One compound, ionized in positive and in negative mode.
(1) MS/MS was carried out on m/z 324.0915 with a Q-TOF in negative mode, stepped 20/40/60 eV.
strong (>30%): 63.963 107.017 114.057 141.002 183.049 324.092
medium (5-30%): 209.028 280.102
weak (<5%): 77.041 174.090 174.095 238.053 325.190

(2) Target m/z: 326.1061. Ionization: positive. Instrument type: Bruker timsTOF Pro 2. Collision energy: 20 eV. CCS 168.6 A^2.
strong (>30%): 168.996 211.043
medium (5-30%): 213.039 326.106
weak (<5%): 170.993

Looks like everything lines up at 325.0988 from 324.0915 as [M-H]-; 325.0988 from 326.1061 as [M+H]+ neutral.
1. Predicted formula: C15H19NO5S
2. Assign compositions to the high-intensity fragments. from the [M+H]+ precursor, 211.043 C10H11O3S+, 168.996 C7H5O3S+
3. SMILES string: CCCS(=O)(=O)c1ccccc1C(=O)N1CCC(C(=O)O)C1
